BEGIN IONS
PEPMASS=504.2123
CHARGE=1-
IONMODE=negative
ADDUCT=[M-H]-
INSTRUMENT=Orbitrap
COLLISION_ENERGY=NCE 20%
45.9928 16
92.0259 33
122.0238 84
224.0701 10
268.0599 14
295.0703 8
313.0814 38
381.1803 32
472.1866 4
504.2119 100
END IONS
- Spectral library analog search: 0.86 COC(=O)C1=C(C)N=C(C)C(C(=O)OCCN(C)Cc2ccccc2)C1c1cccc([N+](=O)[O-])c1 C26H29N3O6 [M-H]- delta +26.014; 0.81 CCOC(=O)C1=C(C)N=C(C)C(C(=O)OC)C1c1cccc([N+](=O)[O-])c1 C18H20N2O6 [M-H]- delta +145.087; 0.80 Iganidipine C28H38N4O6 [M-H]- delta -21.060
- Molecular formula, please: C28H31N3O6
- Can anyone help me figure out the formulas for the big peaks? 381.1803 C22H25N2O4-; 313.0814 C16H13N2O5-; 122.0238 C6H4NO2-
- What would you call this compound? Benidipine
- Structure, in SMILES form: N1(Cc2ccccc2)CCCC(OC(=O)C2=C(C)NC(C)=C(C(=O)OC)C2c2cccc([N+](=O)[O-])c2)C1
